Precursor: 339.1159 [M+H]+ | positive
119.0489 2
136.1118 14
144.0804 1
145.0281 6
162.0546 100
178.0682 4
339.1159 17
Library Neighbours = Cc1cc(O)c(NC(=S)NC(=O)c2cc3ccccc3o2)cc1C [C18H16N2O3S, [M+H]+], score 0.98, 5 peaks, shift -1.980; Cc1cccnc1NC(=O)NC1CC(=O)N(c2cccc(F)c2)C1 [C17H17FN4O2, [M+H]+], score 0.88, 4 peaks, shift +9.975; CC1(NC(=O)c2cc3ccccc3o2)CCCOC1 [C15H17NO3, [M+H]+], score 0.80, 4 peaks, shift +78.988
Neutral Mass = 338.1089
Formula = C19H18N2O2S
Precursor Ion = C19H19N2O2S+
Fragments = 162.0546 C9H8NO2+; 145.0281 C9H5O2+; 136.1118 C9H14N+
Smiles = CCc1cccc(C)c1NC(=S)NC(=O)c1cc2ccccc2o1
Name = N-(1-benzofuran-2-ylcarbonyl)-N'-(2-ethyl-6-methylphenyl)thiourea
Instrument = Orbitrap ID-X
Collision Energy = 20% (normalized)
